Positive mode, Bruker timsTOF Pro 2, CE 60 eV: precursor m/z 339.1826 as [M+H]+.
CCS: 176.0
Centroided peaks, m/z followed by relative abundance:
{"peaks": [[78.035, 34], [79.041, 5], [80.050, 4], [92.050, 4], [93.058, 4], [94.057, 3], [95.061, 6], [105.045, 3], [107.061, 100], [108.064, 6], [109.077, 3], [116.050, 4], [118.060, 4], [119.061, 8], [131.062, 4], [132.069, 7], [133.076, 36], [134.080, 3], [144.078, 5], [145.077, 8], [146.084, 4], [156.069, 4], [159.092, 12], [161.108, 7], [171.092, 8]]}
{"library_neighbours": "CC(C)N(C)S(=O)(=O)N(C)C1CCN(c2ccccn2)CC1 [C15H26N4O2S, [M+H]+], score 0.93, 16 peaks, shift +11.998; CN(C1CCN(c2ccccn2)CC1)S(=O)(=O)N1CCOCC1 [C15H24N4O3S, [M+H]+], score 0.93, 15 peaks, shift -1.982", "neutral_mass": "338.1743", "candidate_formulas": "C14H25F3N4S (+0.4 ppm), C19H22N4O2 (+3.1 ppm), C13H24F2N4O4 (-3.7 ppm); 36 CHNOPSFCl formulas within 10 ppm", "formula": "C19H22N4O2", "fragments": "159.092 C10H11N2+; 145.077 C9H9N2+; 133.076 C8H9N2+; 107.061 C6H7N2+; 78.035 C5H4N+", "name": "N-(3-acetamidophenyl)-1-(pyridin-2-yl)piperidine-4-carboxamide", "smiles": "CC(=O)Nc1cccc(NC(=O)C2CCN(c3ccccn3)CC2)c1"}
